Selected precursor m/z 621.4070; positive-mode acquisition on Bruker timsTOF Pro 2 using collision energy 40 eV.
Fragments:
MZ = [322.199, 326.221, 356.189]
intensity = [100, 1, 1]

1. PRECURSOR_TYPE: [2M+Na]+
2. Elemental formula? C16H29NO4
3. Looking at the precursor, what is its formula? C32H58N2NaO8+
4. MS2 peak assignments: 322.199 C16H29NNaO4+
